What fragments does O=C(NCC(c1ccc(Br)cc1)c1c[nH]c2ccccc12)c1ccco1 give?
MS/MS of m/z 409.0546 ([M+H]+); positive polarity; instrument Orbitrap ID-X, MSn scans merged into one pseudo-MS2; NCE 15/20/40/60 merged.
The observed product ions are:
- s [over 30%]: 95.0126 [C5H3O2+] / 102.0464 / 180.9647 [C8H6Br+] / 291.9965 [C13H11BrNO2+] / 298.0225 [C16H13BrN+]
- m [5 to 30%]: 182.9440 / 218.0965 [C16H12N+] / 219.1043 [C16H13N+]
